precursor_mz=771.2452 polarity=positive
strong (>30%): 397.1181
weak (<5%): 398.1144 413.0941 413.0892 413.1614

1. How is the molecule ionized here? [2M+Na]+
2. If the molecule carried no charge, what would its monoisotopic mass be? 374.1278
3. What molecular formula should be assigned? C19H19FN2O5
4. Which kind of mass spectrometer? Bruker timsTOF Pro 2
5. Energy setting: 20 eV
6. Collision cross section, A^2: 270.3
